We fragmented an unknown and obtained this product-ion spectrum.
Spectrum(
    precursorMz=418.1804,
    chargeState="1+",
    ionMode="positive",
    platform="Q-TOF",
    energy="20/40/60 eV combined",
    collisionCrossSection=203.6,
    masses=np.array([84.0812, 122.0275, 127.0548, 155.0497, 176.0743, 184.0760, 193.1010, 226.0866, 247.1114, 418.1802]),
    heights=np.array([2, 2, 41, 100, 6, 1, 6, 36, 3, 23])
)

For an [M+H]+ ion, the uncharged species has mass 418.1804 - 1.0073 = 417.1731 Da.
Taking C21H27N3O4S from the 127 candidates at 10 ppm (+2.1 ppm error, RDBE 10).
Subformula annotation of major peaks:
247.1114 C10H19N2O3S+, loss of C11H9NO
226.0866 C14H12NO2+, loss of C7H16N2O2S
176.0743 C7H14NO2S+, loss of C14H14N2O2
155.0497 C11H7O+, loss of C10H21N3O3S
127.0548 C10H7+, loss of C11H21N3O4S
Structural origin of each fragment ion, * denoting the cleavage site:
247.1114 *CCC(=O)NC1CCN(S(=O)(=O)CC)CC1
226.0866 *C(=O)CCNC(=O)c1ccc2ccccc2c1
176.0743 *C1CCN(S(=O)(=O)CC)CC1
155.0497 *C(=O)c1ccc2ccccc2c1
Result: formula C21H27N3O4S, SMILES S(=O)(=O)(CC)N1CCC(NC(=O)CCNC(=O)c2ccc3ccccc3c2)CC1
